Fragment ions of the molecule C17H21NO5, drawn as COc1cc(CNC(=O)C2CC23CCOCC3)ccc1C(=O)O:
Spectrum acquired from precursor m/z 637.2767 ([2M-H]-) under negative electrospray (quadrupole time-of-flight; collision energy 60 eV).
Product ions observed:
|| Peak m/z || intensity || Annotation ||
|| 81.071 || 14 || C6H9- ||
|| 93.071 || 10 || C7H9- ||
|| 111.082 || 6 || C7H11O- ||
|| 121.065 || 30 || C8H9O- ||
|| 122.061 || 4 || C7H8NO- ||
|| 134.061 || 6 || C8H8NO- ||
|| 160.040 || 5 || C9H6NO2- ||
|| 162.056 || 10 || C9H8NO2- ||
|| 188.071 || 10 || C11H10NO2- ||
|| 244.134 || 36 || C15H18NO2- ||
|| 274.145 || 100 || C16H20NO3- ||
|| 318.134 || 6 || C17H20NO5- ||
CCS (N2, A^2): 252.4
